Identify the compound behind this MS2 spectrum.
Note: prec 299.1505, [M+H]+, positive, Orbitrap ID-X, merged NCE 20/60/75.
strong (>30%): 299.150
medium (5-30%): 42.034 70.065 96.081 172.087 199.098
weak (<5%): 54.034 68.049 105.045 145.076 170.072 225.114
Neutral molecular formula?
C16H18N4O2
Structure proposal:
Cc1cc(N2CC3COCC(C2)O3)nc(-c2cccnc2)n1
